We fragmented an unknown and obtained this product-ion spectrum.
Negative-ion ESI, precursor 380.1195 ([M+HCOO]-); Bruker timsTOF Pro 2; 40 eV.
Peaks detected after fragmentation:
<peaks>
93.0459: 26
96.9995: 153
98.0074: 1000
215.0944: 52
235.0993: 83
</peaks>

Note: [M+HCOO]- assumed; M = 380.1195 - 44.9982 = 335.1213 Da.
The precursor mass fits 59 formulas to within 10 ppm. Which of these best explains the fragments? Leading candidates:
C15H18FN5OS -0.9 ppm, 100%
C18H17N5S +2.5 ppm, 100%
C10H13F4N9 -5.1 ppm, 100%
Coverage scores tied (C15H18FN5OS, C18H17N5S); formula set to C15H18FN5OS (-0.9 ppm, RDBE 9).
Interpretation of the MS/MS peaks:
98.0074 C4H4NS-, loss of C12H15FN4O3
96.9995 C4H3NS-, loss of C12H16FN4O3
Annotation: O=C(NCC1CC(F)CN1Cc1cncnc1)Nc1ccsc1, C15H18FN5OS
